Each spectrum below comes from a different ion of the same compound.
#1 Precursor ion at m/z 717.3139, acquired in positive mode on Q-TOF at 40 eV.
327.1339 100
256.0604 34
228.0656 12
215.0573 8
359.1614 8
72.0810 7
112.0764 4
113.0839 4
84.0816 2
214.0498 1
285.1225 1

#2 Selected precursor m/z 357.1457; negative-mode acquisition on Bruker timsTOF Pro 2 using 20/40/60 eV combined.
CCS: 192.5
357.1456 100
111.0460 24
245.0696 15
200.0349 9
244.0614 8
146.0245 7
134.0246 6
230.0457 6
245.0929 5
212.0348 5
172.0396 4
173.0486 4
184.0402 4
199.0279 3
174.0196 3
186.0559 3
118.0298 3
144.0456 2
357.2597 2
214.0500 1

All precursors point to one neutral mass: 358.1533 from 717.3139 as [2M+H]+; 358.1530 from 357.1457 as [M-H]-.
{"formula": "C19H22N2O5", "fragments": "from the [2M+H]+ precursor, 359.1614 C19H23N2O5+; 327.1339 C18H19N2O4+; 256.0604 C14H10NO4+; 228.0656 C13H10NO3+; 72.0810 C4H10N+", "name": "5-(methoxymethyl)-N-{3-[2-oxo-2-(pyrrolidin-1-yl)ethoxy]phenyl}furan-2-carboxamide", "smiles": "C1CCN(C(=O)COc2cccc(NC(=O)c3ccc(COC)o3)c2)C1"}
